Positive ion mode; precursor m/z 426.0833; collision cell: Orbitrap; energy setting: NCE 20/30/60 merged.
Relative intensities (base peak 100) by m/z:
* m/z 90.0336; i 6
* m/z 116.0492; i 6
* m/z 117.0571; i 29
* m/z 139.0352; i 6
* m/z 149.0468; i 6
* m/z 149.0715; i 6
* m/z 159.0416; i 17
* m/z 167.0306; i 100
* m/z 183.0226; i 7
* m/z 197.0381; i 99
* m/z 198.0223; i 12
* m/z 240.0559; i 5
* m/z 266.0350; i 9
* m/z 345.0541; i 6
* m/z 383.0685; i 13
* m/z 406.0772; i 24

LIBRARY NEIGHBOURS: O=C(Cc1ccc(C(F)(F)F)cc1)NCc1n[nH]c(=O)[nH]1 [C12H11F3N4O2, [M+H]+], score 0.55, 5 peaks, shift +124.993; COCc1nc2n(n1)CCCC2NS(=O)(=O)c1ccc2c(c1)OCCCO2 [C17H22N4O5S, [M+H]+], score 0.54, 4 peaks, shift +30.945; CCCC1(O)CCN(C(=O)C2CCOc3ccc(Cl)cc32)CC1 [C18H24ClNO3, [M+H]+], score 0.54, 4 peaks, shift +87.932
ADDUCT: [M+H]+
FORMULA: C17H14F3N5O3S
FRAGMENTS: 406.0772 C17H14F2N5O3S+, 167.0306 C9H5F2O+, 159.0416 C8H6F3+
SMILES: Cn1nnnc1-c1cccc(S(=O)(=O)NC(=O)Cc2ccc(C(F)(F)F)cc2)c1
